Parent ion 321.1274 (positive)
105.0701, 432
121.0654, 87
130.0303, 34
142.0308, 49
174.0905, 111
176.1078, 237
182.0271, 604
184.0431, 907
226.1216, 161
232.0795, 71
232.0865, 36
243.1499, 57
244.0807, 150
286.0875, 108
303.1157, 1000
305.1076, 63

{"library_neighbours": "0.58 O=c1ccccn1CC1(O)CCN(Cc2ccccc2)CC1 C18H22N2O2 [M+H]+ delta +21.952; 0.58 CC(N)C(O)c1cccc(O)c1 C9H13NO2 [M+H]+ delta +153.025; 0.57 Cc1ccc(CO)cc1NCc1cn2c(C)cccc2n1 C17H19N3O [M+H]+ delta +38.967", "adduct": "[M+H]+", "candidate_formulas": "C24H16O (0.0 ppm), C16H20N2O3S (+2.1 ppm), C13H18F2N2O5 (+5.5 ppm), C14H17FN6S (-5.7 ppm), C8H19ClF2N6O3 (+8.1 ppm); 55 CHNOPSFCl formulas within 10 ppm", "formula": "C16H20N2O3S", "fragments": "303.1157 C16H19N2O2S+; 184.0431 C8H10NO2S+; 182.0271 C8H8NO2S+; 176.1078 C11H14NO+; 105.0701 C8H9+", "groups": "amide, alcohol, benzene ring, thiazole", "smiles": "Cc1sc(=O)n(CCC(=O)NCc2cccc(CO)c2)c1C", "instrument": "Bruker timsTOF Pro 2", "collision_energy": "20 eV", "ccs": "175.0"}
